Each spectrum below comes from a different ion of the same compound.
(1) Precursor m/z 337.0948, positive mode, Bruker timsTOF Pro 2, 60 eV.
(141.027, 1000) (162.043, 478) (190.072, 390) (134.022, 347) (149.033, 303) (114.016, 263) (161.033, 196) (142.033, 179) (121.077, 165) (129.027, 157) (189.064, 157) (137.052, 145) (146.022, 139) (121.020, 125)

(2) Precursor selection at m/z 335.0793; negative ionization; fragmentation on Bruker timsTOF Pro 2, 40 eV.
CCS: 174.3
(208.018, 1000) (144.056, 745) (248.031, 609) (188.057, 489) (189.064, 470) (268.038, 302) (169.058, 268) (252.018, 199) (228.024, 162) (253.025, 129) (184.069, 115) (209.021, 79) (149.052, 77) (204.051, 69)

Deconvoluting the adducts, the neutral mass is 336.0875 from 337.0948 as [M+H]+, 336.0866 from 335.0793 as [M-H]-.
{"formula": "C12H15F3N4O2S", "fragments": "from the [M+H]+ precursor, 189.064 C8H8F3N2+, 146.022 C6H3F3N+", "smiles": "CCNc1ncc(S(=O)(=O)NCC(C)C#N)cc1C(F)(F)F"}
